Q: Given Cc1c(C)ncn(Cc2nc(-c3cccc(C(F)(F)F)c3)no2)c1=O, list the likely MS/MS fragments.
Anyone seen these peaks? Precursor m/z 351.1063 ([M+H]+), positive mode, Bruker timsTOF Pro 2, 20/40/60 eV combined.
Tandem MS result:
Short | 70.066 / 107.061 [C6H7N2+] / 110.060 / 111.068 / 173.025 / 294.086
Medium | 98.061 / 109.076 [C6H9N2+] / 137.071 [C7H9N2O+] / 145.026 [C7H4F3+] / 165.066 / 199.048 [C9H6F3N2+]
Tall | 351.107 [C16H14F3N4O2+]
